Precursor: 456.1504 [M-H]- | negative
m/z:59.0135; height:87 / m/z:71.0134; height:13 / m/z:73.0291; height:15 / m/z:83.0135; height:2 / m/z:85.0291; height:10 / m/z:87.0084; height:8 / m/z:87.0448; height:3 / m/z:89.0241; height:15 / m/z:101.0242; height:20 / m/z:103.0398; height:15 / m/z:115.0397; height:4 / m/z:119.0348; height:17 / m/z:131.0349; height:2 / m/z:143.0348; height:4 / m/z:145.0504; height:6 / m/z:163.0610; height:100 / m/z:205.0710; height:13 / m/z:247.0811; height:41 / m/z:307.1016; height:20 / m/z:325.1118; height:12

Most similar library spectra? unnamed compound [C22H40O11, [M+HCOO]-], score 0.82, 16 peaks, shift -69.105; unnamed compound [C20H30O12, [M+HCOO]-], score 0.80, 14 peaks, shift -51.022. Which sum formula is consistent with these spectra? C20H27NO11. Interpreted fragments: 247.0811 C10H15O7-, 163.0610 C6H11O5-, 59.0135 C2H3O2-. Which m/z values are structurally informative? 59.0135 = acetate or sugar cross-ring ion. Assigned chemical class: Organic oxygen compounds > Organooxygen compounds > Carbohydrates and carbohydrate conjugates. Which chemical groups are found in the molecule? phenol, alcohol, nitrile, glycoside, benzene ring. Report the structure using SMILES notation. CC1OC(OC2C(OC(C#N)c3ccc(O)cc3)OC(CO)C(O)C2O)C(O)C(O)C1O. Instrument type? Orbitrap ID-X. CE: merged NCE 15/20/60.
